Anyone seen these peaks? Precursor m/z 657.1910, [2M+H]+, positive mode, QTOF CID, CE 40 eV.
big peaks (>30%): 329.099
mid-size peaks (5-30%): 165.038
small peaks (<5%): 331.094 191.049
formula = C14H20N2O3S2
smiles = NS(=O)(=O)CC1CCN(C(=O)c2csc3c2CCCC3)C1
name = [1-(4,5,6,7-tetrahydro-1-benzothiophene-3-carbonyl)pyrrolidin-3-yl]methanesulfonamide
